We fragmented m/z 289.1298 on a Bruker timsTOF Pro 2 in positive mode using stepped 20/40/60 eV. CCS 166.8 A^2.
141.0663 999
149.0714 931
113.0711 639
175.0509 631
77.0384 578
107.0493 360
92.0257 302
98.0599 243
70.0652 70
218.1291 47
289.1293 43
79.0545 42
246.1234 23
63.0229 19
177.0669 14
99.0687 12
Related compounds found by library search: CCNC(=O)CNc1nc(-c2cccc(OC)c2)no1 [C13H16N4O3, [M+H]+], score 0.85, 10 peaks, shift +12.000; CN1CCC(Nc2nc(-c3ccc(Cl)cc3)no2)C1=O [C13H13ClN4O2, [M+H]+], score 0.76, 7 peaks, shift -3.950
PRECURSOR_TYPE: [M+H]+
Q: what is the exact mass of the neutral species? 288.1222
Formula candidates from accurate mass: C14H16N4O3 (+1.0 ppm), C11H17FN4O4 (-3.0 ppm), C11H23ClF2N2S (-4.6 ppm), C10H22ClFN2O4 (-9.3 ppm), C12H15F3N4O (+9.5 ppm); 29 CHNOPSFCl formulas within 10 ppm
Give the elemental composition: C14H16N4O3
Sum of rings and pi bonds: 9
Give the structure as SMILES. COc1cccc(-c2noc(NC3CCN(C)C3=O)n2)c1
Molecule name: 3-{[3-(3-methoxyphenyl)-1,2,4-oxadiazol-5-yl]amino}-1-methylpyrrolidin-2-one
